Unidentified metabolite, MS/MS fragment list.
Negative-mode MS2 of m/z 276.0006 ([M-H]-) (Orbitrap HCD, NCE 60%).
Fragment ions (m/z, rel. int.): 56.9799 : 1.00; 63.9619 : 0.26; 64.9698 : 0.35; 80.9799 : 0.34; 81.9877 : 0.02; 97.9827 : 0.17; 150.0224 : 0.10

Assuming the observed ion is [M-H]-, M is 276.0006 + 1.0073 = 277.0079 Da.
5 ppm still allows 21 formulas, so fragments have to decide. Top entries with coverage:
C9H11NO5S2 0.0 ppm, 100%
C7H5F2N5O3S -0.9 ppm, 100%
C11H8N3O2PS +1.4 ppm, 100%
Tied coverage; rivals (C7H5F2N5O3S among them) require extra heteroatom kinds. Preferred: C9H11NO5S2, 0.0 ppm, RDBE 5.
Top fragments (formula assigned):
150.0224 C4H8NO3S-, loss of C5H2O2S
97.9827 C4H2OS-, loss of C5H8NO4S
80.9799 C4HS-, loss of C5H9NO5S
64.9698 HO2S-, loss of C9H9NO3S
63.9619 O2S-, loss of C9H10NO3S
Pieces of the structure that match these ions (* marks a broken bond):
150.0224 *S(=O)(=O)N1CCOCC1
80.9799 *c1ccc(*)s1
Candidate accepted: O=C(O)c1ccc(S(=O)(=O)N2CCOCC2)s1, C9H11NO5S2.
